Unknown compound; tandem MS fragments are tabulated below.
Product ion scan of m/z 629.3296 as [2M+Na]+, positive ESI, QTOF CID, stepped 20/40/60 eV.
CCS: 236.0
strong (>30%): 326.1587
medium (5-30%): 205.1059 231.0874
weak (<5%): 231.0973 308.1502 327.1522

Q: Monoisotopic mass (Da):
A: 303.1695
Q: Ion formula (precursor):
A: C30H42N10NaO4+
Q: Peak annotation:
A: 326.1587 C15H21N5NaO2+; 205.1059 C8H14N4NaO+
Q: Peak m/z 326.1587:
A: C15H21N5NaO2+
Q: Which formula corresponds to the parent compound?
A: C15H21N5O2
Q: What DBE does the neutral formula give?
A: 8
Q: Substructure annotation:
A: amide
Q: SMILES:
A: Cc1cc(C)c(C(=O)NCC2CCC(c3n[nH]c(C)n3)O2)[nH]1
